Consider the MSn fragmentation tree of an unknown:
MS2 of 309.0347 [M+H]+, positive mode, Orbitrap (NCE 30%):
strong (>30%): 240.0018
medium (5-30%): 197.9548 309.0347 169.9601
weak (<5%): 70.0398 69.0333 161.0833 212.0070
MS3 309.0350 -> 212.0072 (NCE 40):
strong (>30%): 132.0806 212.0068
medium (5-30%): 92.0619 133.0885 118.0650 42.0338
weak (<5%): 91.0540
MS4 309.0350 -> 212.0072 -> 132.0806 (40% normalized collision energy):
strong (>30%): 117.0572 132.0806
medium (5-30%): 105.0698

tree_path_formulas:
C12H14BrN4O+ -(C3H3N3O)-> C9H11BrN+ -(BrH)-> C9H10N+
Question: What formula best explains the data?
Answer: C12H13BrN4O
Question: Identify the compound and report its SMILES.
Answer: C(C)(Cn1cncn1)C(=O)Nc1ccc(Br)cc1
